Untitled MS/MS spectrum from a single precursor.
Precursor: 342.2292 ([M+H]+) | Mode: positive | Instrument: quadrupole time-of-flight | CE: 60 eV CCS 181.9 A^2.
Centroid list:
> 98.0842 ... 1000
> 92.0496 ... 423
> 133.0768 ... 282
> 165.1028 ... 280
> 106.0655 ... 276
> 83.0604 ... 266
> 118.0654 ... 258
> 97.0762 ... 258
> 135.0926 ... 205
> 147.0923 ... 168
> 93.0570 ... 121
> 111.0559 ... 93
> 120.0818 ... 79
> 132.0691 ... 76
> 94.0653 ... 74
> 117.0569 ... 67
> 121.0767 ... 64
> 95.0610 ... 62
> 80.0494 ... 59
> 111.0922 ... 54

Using [M+H]+, the arithmetic 342.2292 - 1.0073 gives 341.2219 Da for M.
For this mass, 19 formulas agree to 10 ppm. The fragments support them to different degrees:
C19H27N5O +1.1 ppm, 100%
C16H28FN5O2 -2.3 ppm, 100%
C17H32N3O2P -3.8 ppm, 100%
Parsimony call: C19H27N5O (+1.1 ppm, RDBE 9) beats C16H28FN5O2, which covers the fragments equally but needs more heteroatom kinds.
Subformula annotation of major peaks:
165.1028 C9H13N2O+, loss of C10H15N3
133.0768 C8H9N2+, loss of C11H19N3O
106.0655 C7H8N+, loss of C12H20N4O
98.0842 C5H10N2+, loss of C14H18N3O
92.0496 C6H6N+, loss of C13H22N4O
Likely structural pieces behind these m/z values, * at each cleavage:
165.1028 *CC1CCOC1c1nccn1C
92.0496 *Cc1ccccn1
Annotation: c1(C2OCCC2CN2CCN(Cc3ccccn3)CC2)nccn1C, C19H27N5O
